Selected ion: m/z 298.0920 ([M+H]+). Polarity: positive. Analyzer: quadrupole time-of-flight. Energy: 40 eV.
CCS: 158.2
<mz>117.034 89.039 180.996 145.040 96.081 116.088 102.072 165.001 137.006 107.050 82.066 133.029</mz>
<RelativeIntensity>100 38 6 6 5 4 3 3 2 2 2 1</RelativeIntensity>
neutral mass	297.0835
candidate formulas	C9H20ClN5S2 (-0.5 ppm), C14H16FNO3S (+4.1 ppm), C15H9F2N5 (+7.1 ppm), C9H14F3N5OS (-8.1 ppm); 36 CHNOPSFCl formulas within 10 ppm
formula	C14H16FNO3S
fragments	180.996 C8H5O3S+; 116.088 C6H11FN+; 102.072 C5H9FN+; 96.081 C6H10N+
smiles	CC1(F)CCCN(S(=O)(=O)c2cccc3ccoc23)C1
